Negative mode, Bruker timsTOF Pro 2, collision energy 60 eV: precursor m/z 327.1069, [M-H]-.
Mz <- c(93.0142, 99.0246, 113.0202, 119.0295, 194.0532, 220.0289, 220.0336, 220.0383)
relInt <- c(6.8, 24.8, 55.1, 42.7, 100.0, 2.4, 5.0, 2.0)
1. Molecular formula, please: C17H14F2N4O
2. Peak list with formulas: 220.0336 C10H4F2N3O-; 194.0532 C9H6F2N3-; 113.0202 C6H3F2-; 93.0142 C6H2F-
3. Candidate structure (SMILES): O=C(CCc1ccccn1)Nc1cc(-c2cccc(F)c2F)n[nH]1
